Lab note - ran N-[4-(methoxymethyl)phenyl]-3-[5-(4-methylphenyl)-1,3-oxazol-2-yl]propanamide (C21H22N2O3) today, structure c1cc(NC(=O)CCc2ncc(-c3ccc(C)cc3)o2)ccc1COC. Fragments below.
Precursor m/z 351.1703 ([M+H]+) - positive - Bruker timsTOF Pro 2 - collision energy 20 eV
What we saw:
**abundant (>30%)** 214.087
**less abundant (5-30%)** 172.076,333.161,351.172
CCS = 196.4
